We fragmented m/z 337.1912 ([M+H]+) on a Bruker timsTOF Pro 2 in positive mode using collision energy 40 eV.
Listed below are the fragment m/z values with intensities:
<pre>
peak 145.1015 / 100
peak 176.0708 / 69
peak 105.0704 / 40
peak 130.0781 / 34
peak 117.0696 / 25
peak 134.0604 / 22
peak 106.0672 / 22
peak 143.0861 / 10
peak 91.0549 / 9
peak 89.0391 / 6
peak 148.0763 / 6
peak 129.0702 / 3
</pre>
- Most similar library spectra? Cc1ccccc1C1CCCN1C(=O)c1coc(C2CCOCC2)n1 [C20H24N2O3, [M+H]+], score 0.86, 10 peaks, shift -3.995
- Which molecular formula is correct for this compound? C21H24N2O2
- formula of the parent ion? C21H25N2O2+
- What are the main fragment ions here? 176.0708 C10H10NO2+, 145.1015 C11H13+, 130.0781 C10H10+, 117.0696 C9H9+, 105.0704 C8H9+
- Best-matching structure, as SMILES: CC(=O)NCc1ccc(C(=O)NC(c2ccc(C)cc2)C2CC2)cc1
